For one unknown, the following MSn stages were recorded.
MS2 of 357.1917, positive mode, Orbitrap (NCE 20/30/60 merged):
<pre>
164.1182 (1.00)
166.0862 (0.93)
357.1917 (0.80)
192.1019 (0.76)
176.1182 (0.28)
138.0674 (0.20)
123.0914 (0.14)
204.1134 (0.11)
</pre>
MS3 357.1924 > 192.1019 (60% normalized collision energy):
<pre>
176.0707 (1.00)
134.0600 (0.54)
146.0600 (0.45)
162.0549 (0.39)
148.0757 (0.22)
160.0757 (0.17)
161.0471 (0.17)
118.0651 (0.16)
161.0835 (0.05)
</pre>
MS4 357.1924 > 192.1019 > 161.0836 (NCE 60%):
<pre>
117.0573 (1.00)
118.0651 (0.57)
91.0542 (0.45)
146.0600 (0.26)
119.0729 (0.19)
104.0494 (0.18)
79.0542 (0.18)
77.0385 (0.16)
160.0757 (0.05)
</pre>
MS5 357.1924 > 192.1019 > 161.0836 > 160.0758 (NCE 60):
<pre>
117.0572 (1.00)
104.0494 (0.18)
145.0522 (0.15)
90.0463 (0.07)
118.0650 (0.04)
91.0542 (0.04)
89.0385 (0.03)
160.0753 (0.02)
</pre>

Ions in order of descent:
C19H25N4O3+ -(C8H11N3O)-> C11H14NO2+ -(CH3O)-> C10H11NO+ -(H)-> C10H10NO+
Adduct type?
[M+H]+
Neutral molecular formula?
C19H24N4O3
Structure, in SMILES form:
COc1cc(OC)cc(N2CCC(N(C)c3nc(C)cc(C)n3)C2=O)c1
